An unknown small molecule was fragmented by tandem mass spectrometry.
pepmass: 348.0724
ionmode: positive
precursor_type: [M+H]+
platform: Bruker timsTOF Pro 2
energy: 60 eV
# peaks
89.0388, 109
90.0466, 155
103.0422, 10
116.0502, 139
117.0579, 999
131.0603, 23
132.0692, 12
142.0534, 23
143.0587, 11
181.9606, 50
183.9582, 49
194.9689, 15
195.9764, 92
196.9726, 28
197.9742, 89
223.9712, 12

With [M+H]+ as the ion type, we get M = 348.0724 - 1.0073 = 347.0651.
Allowing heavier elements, C16H18BrN3O fits at +5.2 ppm (RDBE 9).
Taking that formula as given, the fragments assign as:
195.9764 C8H7BrN+, loss of C8H12N2O
181.9606 C7H5BrN+, loss of C9H14N2O
117.0579 C8H7N+, loss of C8H12BrN2O
116.0502 C8H6N+, loss of C8H13BrN2O
Parts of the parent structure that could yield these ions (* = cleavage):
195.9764 *C1(c2cncc(Br)c2)CC1
117.0579 *c1cncc(C2(*)CC2)c1
116.0502 *c1cncc(C2(*)CC2)c1
In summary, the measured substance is Brc1cncc(C2(c3nc(C4CCCCC4)no3)CC2)c1, of composition C16H18BrN3O.
